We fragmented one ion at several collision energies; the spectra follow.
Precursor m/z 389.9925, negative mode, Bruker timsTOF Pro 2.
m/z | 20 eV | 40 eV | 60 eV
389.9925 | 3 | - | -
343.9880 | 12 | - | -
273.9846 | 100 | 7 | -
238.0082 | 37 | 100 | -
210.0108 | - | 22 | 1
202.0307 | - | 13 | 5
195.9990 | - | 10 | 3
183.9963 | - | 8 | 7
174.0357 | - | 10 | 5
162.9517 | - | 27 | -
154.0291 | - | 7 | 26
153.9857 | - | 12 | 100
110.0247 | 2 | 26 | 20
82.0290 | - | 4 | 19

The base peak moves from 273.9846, C11H7Cl2FNO2-, at the lowest energy to 153.9857, C7H2ClFN-, at the highest.
Question: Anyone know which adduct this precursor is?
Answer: [M+HCOO]-
Question: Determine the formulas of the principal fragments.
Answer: 343.9880 C12H8Cl2F4NO2-, 273.9846 C11H7Cl2FNO2-, 238.0082 C11H6ClFNO2-, 202.0307 C11H5FNO2-, 174.0357 C10H5FNO-, 162.9517 C6H2Cl2F-, 153.9857 C7H2ClFN-, 110.0247 C5H4NO2-
Question: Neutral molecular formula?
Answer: C12H9Cl2F4NO2
Question: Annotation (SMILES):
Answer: O=C(c1cc(F)c(Cl)cc1Cl)N1CCC(O)(C(F)(F)F)C1
